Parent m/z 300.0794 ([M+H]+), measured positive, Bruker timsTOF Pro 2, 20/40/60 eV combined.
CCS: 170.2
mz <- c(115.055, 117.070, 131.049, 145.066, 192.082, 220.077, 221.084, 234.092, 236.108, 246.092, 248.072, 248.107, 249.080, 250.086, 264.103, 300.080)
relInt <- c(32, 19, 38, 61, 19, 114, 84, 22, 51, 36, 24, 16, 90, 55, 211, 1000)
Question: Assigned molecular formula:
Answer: C17H14ClNO2
Question: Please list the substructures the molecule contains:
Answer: phenol; benzene ring
Question: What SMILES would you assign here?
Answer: Cc1cc(C=C(Cl)c2nc3ccccc3o2)cc(C)c1O
